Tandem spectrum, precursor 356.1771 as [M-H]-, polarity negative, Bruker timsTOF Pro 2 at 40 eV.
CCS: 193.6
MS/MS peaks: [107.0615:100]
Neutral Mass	357.1841
Formula	C23H23N3O
Precursor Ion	C23H22N3O-
Smiles	Cc1cc(NC(=O)N2CCc3ccccc3C2Cc2ccccc2)ccn1
